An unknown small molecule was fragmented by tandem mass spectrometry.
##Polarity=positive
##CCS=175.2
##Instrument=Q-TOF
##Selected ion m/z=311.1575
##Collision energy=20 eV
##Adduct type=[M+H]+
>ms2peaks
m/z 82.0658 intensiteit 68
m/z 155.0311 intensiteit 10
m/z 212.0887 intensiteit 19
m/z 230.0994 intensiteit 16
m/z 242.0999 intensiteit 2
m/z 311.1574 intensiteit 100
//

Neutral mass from [M+H]+: 311.1575 - 1.0073 = 310.1502 Da.
Mass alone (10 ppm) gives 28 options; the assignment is C16H20F2N2O2, error +3.0 ppm, RDBE 7.
My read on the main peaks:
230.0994 C11H14F2NO2+, loss of C5H7N
212.0887 C11H12F2NO+, loss of C5H9NO
155.0311 C8H5F2O+, loss of C8H16N2O
82.0658 C5H8N+, loss of C11H13F2NO2
Bond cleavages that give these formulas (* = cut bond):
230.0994 *OC(C)CN(*)C(=O)c1cc(F)c(C)cc1F
212.0887 *C(C)CN(*)C(=O)c1cc(F)c(C)cc1F
155.0311 *C(=O)c1cc(F)c(C)cc1F
82.0658 *CC1(*)CCNC1
These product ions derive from O=C(c1cc(F)c(C)cc1F)N1CC(C)OC2(CCNC2)C1, molecular formula C16H20F2N2O2.
